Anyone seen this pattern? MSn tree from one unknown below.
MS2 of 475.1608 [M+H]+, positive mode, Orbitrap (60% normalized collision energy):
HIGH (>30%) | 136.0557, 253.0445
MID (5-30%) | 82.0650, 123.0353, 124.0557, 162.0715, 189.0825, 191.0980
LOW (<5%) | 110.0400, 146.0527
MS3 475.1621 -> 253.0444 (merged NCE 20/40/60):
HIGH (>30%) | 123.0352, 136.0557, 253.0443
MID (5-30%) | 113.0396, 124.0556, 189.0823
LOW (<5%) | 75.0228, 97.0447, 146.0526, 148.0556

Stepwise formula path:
C23H25F2N4O3S+ -(C12H15FN2O)-> C11H10FN2O2S+
Which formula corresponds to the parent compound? C23H24F2N4O3S
Molecular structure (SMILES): c1cccc(NC(=O)C2CCN(S(=O)(=O)c3c(C)nn(-c4ccc(F)cc4)c3C)CC2)c1F
